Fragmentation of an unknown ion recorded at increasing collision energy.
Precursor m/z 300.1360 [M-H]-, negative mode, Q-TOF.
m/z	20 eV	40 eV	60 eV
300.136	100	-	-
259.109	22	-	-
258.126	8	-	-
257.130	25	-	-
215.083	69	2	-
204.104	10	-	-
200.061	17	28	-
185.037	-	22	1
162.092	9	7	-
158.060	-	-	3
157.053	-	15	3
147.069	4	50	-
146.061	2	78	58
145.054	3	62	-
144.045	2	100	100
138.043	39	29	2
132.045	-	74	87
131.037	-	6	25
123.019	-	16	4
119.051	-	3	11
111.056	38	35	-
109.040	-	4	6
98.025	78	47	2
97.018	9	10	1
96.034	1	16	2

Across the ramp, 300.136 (C16H18N3O3-) is the base peak at the low end and 144.045 (C9H6NO-) at the high end.
Q: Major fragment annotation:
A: 259.109 C14H15N2O3-, 157.053 C10H7NO-, 147.069 C9H9NO-, 146.061 C9H8NO-, 145.054 C9H7NO-, 144.045 C9H6NO-, 138.043 C6H6N2O2-, 132.045 C8H6NO-
Q: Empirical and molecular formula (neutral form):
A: C16H19N3O3
Q: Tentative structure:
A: COc1cccc2c1CCN(C(=O)Nc1c(C)noc1C)C2
